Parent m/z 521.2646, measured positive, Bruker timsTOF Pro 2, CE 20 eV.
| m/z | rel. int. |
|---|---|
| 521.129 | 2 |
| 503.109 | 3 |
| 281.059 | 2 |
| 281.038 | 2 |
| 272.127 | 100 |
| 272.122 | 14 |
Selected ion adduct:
[2M+Na]+
MONOISOTOPIC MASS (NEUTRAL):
249.1365
Identify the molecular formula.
C14H19NO3
